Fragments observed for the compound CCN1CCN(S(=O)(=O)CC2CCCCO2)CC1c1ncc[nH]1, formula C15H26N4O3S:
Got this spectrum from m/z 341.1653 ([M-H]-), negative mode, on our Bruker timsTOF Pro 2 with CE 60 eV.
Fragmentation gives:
s (>30%): m/z 179.131
m (5-30%): m/z 80.038 / 93.046 / 107.049 / 122.072 / 124.088 / 151.099 / 177.115
Collision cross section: 175.3
